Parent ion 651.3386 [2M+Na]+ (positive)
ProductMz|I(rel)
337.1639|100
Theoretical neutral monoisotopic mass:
314.1743
Suggest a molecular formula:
C17H22N4O2
Major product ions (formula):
337.1639 C17H22N4NaO2+
Instrument:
Bruker timsTOF Pro 2
Energy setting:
20 eV
CCS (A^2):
239.1
